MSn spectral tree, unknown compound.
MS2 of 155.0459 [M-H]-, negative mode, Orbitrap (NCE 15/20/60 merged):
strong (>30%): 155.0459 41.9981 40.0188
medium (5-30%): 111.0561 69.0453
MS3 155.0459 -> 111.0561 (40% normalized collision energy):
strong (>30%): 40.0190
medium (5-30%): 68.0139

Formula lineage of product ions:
C6H7N2O3- -(CO2)-> C5H7N2O-
Identify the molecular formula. C6H8N2O3
SMILES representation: CCn1[nH]c(C(=O)O)cc1=O
